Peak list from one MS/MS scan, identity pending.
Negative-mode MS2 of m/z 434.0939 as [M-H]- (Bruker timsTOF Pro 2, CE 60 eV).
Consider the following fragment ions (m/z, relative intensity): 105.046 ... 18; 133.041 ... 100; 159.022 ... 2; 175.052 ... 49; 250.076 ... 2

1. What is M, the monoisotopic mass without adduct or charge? 435.1020
2. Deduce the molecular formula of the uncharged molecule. C20H22ClN3O4S
3. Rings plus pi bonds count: 11
4. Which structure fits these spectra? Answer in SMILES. CC(=O)Nc1ccc(NC(=O)c2cc(S(=O)(=O)N3CCCCC3)ccc2Cl)cc1
5. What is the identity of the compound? 2-chloro-N-(4-acetamidophenyl)-5-(piperidine-1-sulfonyl)benzamide
